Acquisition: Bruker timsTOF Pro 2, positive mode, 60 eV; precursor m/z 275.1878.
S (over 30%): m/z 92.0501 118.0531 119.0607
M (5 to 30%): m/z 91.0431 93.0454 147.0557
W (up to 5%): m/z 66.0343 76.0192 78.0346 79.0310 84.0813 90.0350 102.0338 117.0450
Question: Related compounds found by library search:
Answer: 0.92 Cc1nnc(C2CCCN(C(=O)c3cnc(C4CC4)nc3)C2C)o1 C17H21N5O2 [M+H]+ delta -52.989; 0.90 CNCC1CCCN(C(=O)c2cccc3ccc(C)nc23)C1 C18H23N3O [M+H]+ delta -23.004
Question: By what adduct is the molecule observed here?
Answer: [M+H]+
Question: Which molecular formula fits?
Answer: C15H22N4O
Question: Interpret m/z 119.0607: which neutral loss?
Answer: C8H16N2O
Question: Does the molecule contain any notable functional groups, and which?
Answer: amide, tertiary amine, pyrimidine
Question: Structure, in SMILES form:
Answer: CN(C)C1(CNC(=O)c2cnc(C3CC3)nc2)CCC1
